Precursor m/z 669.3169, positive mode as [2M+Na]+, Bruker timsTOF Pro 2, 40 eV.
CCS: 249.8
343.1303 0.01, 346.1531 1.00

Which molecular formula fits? C19H21N3O2. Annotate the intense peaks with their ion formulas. 346.1531 C19H21N3NaO2+.
